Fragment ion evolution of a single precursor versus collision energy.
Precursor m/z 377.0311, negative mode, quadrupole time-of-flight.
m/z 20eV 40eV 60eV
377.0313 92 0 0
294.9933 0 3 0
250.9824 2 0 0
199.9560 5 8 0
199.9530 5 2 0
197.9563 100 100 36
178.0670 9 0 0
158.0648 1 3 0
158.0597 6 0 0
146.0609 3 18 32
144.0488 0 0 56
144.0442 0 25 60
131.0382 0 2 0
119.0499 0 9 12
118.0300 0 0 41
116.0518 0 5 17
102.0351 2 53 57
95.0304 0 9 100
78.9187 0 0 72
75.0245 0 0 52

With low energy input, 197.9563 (C7H5BrNO-) is the prominent product ion; with high energy input, 95.0304 (C6H4F-) is.
What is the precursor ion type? [M-H]-. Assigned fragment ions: 197.9563 C7H5BrNO-; 146.0609 C9H8NO-; 144.0442 C9H6NO-; 119.0499 C8H7O-; 118.0300 C7H4NO-; 102.0351 C7H4N-; 95.0304 C6H4F-; 78.9187 Br-. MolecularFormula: C17H16BrFN2O2. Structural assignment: O=C(CCNC(=O)c1ccc(Br)cc1)NCc1ccccc1F.
